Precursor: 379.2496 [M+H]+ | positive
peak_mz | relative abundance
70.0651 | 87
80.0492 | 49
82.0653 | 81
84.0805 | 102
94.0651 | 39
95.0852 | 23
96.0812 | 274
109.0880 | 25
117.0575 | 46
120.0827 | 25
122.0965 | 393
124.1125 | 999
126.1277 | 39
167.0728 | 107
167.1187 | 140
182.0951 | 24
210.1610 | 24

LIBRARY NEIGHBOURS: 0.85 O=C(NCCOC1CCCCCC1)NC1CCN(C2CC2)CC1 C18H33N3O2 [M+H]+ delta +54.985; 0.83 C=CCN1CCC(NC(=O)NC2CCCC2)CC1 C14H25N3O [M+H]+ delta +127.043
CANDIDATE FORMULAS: C23H30N4O (+1.0 ppm), C18H30F4N4 (+4.4 ppm), C12H30N10O4 (-7.5 ppm); 29 CHNOPSFCl formulas within 10 ppm
FORMULA: C23H30N4O
SMILES: O=C(CN1CC=C(c2c[nH]c3ccccc23)CC1)NC1CCN(C2CC2)CC1
INSTRUMENT: Bruker timsTOF Pro 2
COLLISION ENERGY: 60 eV
CCS: 206.1
